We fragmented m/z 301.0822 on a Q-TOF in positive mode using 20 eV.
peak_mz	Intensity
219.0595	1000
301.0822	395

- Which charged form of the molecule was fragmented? [M+H]+
- Neutral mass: 300.0744
- Candidate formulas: C14H18FO2PS (0.0 ppm), C8H18ClN4O4P (-1.7 ppm), C13H14F2N2O2S (+1.7 ppm), C10H13ClN6O3 (+3.9 ppm), C13H11F3N2O3 (+9.2 ppm); 53 CHNOPSFCl formulas within 10 ppm
- What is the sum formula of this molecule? C13H14F2N2O2S
- What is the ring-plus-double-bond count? 7
- Best-matching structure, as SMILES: Cc1ccc(-c2ccc(=O)n(CCOCC(F)F)n2)s1
- Title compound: 2-[2-(2,2-difluoroethoxy)ethyl]-6-(5-methylthiophen-2-yl)-2,3-dihydropyridazin-3-one
